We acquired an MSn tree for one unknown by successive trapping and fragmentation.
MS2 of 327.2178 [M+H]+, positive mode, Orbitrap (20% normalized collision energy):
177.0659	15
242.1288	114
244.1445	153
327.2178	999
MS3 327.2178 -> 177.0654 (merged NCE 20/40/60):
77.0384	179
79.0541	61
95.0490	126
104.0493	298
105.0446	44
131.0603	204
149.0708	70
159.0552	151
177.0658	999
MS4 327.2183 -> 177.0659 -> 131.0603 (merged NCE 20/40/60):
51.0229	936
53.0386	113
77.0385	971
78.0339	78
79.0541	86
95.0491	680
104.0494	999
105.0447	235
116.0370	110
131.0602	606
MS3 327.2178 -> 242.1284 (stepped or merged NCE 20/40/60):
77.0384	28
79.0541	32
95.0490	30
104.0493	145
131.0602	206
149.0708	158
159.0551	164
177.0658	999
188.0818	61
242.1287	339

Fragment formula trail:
C19H27N4O+ -(C5H11N)-> C14H16N3O+
Q: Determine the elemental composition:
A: C19H26N4O
Q: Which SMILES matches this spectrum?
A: Cc1ccn2cc(C(=O)N3CCC(N4CCCCC4)CC3)nc2c1
